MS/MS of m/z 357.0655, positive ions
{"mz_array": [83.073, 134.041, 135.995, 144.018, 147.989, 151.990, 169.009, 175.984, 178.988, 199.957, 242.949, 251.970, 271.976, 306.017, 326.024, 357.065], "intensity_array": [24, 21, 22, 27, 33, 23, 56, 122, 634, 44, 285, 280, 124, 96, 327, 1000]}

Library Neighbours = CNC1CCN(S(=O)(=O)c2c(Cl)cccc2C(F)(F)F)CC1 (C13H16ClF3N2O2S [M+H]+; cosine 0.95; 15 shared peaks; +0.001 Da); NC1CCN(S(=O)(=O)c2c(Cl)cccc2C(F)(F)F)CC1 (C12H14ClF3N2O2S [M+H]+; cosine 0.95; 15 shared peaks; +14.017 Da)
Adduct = [M+H]+
Formula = C13H16ClF3N2O2S
Precursor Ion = C13H17ClF3N2O2S+
Fragments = 326.024 C12H12ClF3NO2S+, 306.017 C12H11ClF2NO2S+, 271.976 C8H6ClF3NO2S+, 251.970 C8H5ClF2NO2S+, 242.949 C7H3ClF3O2S+
Neutral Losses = CH5N (methylamine) to 326.024
Groups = secondary amine, sulfonamide, benzene ring, piperidine, trifluoromethyl, aryl chloride
Smiles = CNC1CCN(S(=O)(=O)c2ccc(Cl)cc2C(F)(F)F)CC1
Instrument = Bruker timsTOF Pro 2
Collision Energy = stepped 20/40/60 eV
